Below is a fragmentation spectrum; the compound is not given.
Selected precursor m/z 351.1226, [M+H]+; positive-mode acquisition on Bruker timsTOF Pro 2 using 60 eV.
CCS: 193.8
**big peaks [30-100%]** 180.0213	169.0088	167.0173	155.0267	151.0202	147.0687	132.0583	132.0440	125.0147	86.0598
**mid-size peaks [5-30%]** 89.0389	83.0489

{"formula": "C16H19ClN4O3", "smiles": "COc1cc(-c2cn(CC(=O)NC3CCOCC3)nn2)ccc1Cl"}
